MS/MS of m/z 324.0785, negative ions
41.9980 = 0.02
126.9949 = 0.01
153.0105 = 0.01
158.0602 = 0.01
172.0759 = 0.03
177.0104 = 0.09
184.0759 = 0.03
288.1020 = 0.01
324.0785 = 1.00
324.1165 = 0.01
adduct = [M-H]-
neutral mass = 325.0870
formula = C19H16ClNO2
fragments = 184.0759 C12H10NO-, 177.0104 C10H6ClO-
diagnostic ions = 41.9980 = cyanate
groups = amide, benzene ring, aryl chloride
smiles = Cc1cccc(C)c1NC(=O)C1=Cc2cc(Cl)ccc2OC=C1
instrument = Orbitrap ID-X
collision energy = NCE 20
